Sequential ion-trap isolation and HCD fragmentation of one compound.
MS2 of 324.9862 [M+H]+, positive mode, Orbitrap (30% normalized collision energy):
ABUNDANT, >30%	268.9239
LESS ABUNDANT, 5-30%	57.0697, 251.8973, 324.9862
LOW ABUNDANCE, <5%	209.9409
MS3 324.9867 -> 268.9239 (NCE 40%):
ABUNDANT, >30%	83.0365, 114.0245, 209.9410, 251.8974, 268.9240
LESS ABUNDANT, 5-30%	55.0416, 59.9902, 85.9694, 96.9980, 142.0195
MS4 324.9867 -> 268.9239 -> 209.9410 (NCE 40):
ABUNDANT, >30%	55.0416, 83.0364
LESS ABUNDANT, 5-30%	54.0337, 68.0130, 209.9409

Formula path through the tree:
C9H14IN2OS+ -(C4H8)-> C5H6IN2OS+ -(CHNS)-> C4H5INO+
1. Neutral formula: C9H13IN2OS
2. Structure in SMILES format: CCCCSc1nc(=O)c(I)c(C)[nH]1
3. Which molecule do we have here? 2-(butylsulfanyl)-5-iodo-6-methyl-4-pyrimidinol
